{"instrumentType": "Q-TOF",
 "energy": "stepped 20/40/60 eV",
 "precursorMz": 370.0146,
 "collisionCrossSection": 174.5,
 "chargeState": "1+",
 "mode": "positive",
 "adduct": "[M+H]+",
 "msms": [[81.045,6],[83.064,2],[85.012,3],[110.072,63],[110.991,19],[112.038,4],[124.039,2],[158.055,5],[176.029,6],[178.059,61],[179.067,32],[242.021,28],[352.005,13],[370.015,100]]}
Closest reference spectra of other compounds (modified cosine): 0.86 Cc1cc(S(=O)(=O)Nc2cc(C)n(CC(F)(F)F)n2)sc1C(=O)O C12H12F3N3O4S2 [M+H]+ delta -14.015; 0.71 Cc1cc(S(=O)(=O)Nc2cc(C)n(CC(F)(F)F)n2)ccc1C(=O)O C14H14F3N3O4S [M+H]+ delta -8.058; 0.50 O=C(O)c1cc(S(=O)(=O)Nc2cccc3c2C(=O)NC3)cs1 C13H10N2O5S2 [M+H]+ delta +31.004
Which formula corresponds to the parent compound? C11H10F3N3O4S2
Write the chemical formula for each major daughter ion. 352.005 C11H9F3N3O3S2+; 178.059 C6H7F3N3+; 81.045 C4H5N2+
Molecular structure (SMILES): Cc1cc(NS(=O)(=O)c2cc(C(=O)O)cs2)nn1CC(F)(F)F
